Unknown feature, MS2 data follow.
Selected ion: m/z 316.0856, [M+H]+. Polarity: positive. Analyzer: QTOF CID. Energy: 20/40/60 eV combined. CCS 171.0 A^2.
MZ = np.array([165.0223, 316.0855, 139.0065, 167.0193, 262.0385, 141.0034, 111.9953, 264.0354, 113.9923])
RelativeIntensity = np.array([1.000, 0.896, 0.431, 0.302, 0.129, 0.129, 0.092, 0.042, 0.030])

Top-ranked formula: C16H14ClN3O2. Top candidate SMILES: O=C1C2CC=CCC2C(=O)N1Cc1cn2cc(Cl)ccc2n1. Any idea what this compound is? 2-({6-chloroimidazo[1,2-a]pyridin-2-yl}methyl)-2,3,3a,4,7,7a-hexahydro-1H-isoindole-1,3-dione.
